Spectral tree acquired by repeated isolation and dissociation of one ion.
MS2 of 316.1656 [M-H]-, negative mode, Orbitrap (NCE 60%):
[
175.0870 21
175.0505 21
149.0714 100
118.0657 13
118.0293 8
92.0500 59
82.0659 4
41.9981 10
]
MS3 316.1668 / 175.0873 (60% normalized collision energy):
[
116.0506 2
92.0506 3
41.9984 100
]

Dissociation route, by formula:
C17H22N3O3-, minus C7H11NO2 gives C10H11N2O-
1. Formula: C17H23N3O3
2. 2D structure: CNC(=O)c1cccc(NC(=O)C2(N3CCOCC3)CCC2)c1
3. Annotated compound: N-methyl-3-[1-(morpholin-4-yl)cyclobutaneamido]benzamide
